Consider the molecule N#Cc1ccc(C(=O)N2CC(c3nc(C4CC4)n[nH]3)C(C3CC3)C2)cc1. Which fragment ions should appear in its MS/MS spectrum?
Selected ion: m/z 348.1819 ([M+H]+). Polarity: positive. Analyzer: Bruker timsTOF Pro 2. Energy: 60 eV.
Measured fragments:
STRONG, >30% | 102.034 [C7H4N+]
MEDIUM, 5-30% | 75.024 [C6H3+]	120.045 [C7H6NO+]
WEAK, <5% | 74.016 [C6H2+]	76.019	174.104 [C10H12N3+]
